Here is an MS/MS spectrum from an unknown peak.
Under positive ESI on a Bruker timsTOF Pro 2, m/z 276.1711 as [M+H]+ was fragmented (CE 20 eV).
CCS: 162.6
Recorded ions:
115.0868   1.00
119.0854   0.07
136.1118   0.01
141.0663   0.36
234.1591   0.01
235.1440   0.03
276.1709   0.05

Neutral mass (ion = [M+H]+): 276.1711 - 1.0073 = 275.1638 Da.
Neutral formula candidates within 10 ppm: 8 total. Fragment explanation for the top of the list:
C8H21N9S -0.9 ppm, 2%
C15H21N3O2 +1.6 ppm, 100%
C12H22FN3O3 -2.5 ppm, 92%
C10H22ClN7 +4.7 ppm, 3%
C8H18FN9O +7.2 ppm, 76%
C15H21N3O2 explains the most fragment signal, so it is taken as the formula (+1.6 ppm, 7 rings plus double bonds).
Here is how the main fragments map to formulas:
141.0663 C6H9N2O2+, loss of C9H13N
119.0854 C9H11+, loss of C6H11N3O2
115.0868 C5H11N2O+, loss of C10H11NO
Q: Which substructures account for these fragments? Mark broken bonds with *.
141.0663 *C(=O)N1CC(NC(C)=O)C1
119.0854 *CCc1ccc(C)cc1
115.0868 *N1CC(NC(C)=O)C1
These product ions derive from C1C(NC(C)=O)CN1C(=O)NCCc1ccc(C)cc1, molecular formula C15H21N3O2.
